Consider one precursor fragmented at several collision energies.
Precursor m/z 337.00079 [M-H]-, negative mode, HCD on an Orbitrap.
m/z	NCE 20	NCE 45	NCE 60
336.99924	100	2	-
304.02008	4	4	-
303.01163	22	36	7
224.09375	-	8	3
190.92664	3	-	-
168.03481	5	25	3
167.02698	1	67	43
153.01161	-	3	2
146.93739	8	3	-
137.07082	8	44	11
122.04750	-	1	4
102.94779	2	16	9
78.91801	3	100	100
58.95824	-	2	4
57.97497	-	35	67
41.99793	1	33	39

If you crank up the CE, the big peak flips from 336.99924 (C14H14BrN2OS-) to 78.91801 (Br-).
1. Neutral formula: C14H15BrN2OS
2. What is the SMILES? CCc1c(C)[nH]c(SCc2ccc(Br)cc2)nc1=O
